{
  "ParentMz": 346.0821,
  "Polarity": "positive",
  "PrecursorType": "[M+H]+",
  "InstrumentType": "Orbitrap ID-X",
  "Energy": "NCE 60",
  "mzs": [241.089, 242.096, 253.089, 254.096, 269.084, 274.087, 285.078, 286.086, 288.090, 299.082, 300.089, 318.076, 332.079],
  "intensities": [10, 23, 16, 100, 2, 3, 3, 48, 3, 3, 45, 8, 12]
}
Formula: C19H11N3O4
Smiles: O=[N+]([O-])c1ccc2c(c1)nc(-c1ccccc1)c1cc([N+](=O)[O-])ccc12
Name: 3,8-Dinitro-6-phenylphenanthridine
